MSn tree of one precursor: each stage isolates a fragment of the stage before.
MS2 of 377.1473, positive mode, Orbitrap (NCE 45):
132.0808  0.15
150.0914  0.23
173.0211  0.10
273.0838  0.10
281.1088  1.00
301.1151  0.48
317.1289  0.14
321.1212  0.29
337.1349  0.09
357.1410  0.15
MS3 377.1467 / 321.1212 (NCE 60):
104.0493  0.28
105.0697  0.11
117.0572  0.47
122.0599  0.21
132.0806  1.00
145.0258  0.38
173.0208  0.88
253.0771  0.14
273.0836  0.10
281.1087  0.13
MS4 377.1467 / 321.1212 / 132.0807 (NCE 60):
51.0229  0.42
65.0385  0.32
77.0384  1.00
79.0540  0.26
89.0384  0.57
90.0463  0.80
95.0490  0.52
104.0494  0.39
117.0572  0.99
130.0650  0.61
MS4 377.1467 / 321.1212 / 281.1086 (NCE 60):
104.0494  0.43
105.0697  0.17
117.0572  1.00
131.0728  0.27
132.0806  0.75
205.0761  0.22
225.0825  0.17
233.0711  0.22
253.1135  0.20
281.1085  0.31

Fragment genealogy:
C20H20F3N2O2+, minus C3H4O gives C17H16F3N2O+, minus C8H6F3NO gives C9H10N+
C20H20F3N2O2+, minus C3H4O gives C17H16F3N2O+, minus F2H2 gives C17H14FN2O+
Adduct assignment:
[M+H]+
Elemental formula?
C20H19F3N2O2
Identity:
N-(1-propanoyl-1,2,3,4-tetrahydroquinolin-7-yl)-2-(trifluoromethyl)benzamide
Structure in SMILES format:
CCC(=O)N1CCCc2ccc(NC(=O)c3ccccc3C(F)(F)F)cc21
